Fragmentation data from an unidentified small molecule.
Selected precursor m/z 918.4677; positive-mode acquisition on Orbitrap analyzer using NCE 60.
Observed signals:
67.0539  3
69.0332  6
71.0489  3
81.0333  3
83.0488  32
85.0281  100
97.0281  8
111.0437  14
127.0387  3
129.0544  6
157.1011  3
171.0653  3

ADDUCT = [M+NH4]+
FORMULA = C44H68O19
SMILES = COC1CC(OC2CCC3(C)C(CCC4C3CCC3(C)C(C5=CC(=O)OC5)C(OC(C)=O)CC43O)C2)OC(C)C1OC1OC(COC2OC(CO)C(O)C(O)C2O)C(O)C(O)C1O
NAME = challenge-055
REPORTED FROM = Nerium oleander
